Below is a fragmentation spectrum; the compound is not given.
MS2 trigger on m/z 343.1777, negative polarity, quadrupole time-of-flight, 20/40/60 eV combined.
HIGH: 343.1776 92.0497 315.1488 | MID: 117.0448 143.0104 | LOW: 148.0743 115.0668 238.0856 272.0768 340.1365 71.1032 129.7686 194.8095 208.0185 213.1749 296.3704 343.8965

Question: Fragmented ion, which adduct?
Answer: [M-H]-
Question: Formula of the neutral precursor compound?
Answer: C18H24N4O3
Question: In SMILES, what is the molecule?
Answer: CCn1cc(OC2COCC2NC(=O)c2cc[nH]c2C2CCC2)cn1
